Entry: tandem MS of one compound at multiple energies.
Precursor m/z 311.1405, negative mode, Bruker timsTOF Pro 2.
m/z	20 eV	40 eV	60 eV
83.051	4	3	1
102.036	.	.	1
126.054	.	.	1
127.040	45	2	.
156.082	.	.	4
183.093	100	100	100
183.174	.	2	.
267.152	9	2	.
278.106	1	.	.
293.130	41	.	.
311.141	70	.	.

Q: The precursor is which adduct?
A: [M-H]-
Q: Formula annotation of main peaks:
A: 293.130 C18H17N2O2-, 183.093 C12H11N2-, 127.040 C6H7O3-
Q: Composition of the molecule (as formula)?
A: C18H20N2O3
Q: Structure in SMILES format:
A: Cc1ccc(-c2ccncc2)cc1NC(=O)CC(C)(C)C(=O)O
Q: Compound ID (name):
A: 2,2-dimethyl-3-{[2-methyl-5-(pyridin-4-yl)phenyl]carbamoyl}propanoic acid
